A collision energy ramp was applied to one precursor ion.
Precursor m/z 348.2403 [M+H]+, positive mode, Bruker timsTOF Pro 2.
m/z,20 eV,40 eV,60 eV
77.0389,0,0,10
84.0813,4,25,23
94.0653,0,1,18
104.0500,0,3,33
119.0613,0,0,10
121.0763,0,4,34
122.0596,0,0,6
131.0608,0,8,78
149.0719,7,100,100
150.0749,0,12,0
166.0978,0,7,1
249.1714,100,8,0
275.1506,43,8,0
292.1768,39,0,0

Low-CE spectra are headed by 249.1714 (C13H21N4O+); high-CE spectra are headed by 149.0719 (C8H9N2O+).
Question: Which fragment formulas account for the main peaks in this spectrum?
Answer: 292.1768 C14H22N5O2+, 275.1506 C14H19N4O2+, 249.1714 C13H21N4O+, 149.0719 C8H9N2O+, 131.0608 C8H7N2+, 121.0763 C7H9N2+, 119.0613 C7H7N2+, 104.0500 C7H6N+
Question: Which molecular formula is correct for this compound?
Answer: C18H29N5O2
Question: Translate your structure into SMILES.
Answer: CC(C)c1ncncc1C(=O)NC1CCN(C(=O)NC(C)(C)C)CC1
